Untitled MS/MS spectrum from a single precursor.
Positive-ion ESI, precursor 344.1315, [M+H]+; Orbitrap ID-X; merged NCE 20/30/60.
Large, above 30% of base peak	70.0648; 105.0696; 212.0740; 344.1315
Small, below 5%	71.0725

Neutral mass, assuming [M+H]+: 344.1315 - 1.0073 = 343.1242 Da.
Entry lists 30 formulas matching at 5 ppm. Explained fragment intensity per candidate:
C19H21NO3S 0.0 ppm, 100%
C11H17N7O6 +0.6 ppm, 100%
C17H15F2N5O -0.7 ppm, 100%
C12H21N7OS2 -2.0 ppm, 100%
C20H14FN5 +2.6 ppm, 100%
Peak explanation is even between C19H21NO3S and C11H17N7O6. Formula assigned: C19H21NO3S (0.0 ppm, RDBE 10).
Top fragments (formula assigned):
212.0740 C10H14NO2S+, loss of C9H8O
105.0696 C8H9+, loss of C11H13NO3S
71.0725 C4H9N+, loss of C15H13O3S
70.0648 C4H8N+, loss of C15H14O3S; pyrrolinium (proline/pyrrolidine immonium)
Pretty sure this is Cc1cccc(CC(=O)N2CCC(S(=O)(=O)c3ccccc3)C2)c1 - formula checks out as C19H21NO3S.
